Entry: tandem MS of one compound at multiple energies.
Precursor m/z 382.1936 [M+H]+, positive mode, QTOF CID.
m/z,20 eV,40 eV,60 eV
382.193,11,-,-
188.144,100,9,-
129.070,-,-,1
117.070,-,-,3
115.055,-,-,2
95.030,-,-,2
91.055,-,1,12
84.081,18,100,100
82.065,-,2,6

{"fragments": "91.055 C7H7+, 84.081 C5H10N+", "formula": "C22H24FN3O2", "smiles": "Fc1ccc(OCc2noc(CN3CCCC3CCc3ccccc3)n2)cc1"}
